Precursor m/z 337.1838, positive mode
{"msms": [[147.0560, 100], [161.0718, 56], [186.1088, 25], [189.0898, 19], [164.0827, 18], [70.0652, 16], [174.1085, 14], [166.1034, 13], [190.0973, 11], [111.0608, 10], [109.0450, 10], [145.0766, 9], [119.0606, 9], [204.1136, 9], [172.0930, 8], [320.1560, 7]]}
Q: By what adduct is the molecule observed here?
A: [M+H]+
Q: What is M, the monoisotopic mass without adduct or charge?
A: 336.1762
Q: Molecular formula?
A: C17H22F2N4O
Q: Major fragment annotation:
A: 190.0973 C10H12N3O+; 189.0898 C10H11N3O+; 186.1088 C10H14F2N+; 174.1085 C9H14F2N+; 164.0827 C8H10N3O+; 161.0718 C9H9N2O+; 147.0560 C8H7N2O+; 70.0652 C4H8N+
Q: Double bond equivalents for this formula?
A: 8
Q: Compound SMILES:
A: NC(=O)c1cccnc1N1CCN(CC2CC3C(C2)C3(F)F)CC1
Q: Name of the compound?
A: 2-[4-({6,6-difluorobicyclo[3.1.0]hexan-3-yl}methyl)piperazin-1-yl]pyridine-3-carboxamide
Q: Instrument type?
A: Bruker timsTOF Pro 2
Q: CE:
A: 40 eV
Q: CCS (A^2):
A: 178.1
